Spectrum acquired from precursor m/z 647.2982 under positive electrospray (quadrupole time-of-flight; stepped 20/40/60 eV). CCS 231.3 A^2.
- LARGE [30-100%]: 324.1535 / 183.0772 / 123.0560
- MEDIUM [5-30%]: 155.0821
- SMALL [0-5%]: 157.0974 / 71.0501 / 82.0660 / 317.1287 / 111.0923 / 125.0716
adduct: [2M+H]+
formula: C13H20F3N3O3
fragments: 324.1535 C13H21F3N3O3+; 157.0974 C7H13N2O2+
smiles: CC(C)C(NC(=O)N1CCC2OCC(=O)NC2C1)C(F)(F)F
